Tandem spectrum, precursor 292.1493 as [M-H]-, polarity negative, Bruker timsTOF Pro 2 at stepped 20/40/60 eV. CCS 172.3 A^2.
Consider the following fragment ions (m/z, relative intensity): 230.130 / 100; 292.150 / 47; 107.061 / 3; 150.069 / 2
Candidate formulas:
C15H23N3OS (+1.3 ppm), C14H25ClFNO2 (+2.7 ppm), C13H25FNO3P (+3.3 ppm), C8H20FN9S (+6.6 ppm); 17 CHNOPSFCl formulas within 10 ppm
Give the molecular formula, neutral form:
C15H23N3OS
For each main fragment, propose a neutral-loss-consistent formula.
230.130 C13H16N3O-; 107.061 C6H7N2-
Moieties:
amide, thioether, pyrazole
Inferred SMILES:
CCSC1CCCCN(C(=O)c2cc(C3CC3)[nH]n2)C1
Common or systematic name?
1-(5-cyclopropyl-1H-pyrazole-3-carbonyl)-3-(ethylsulfanyl)azepane
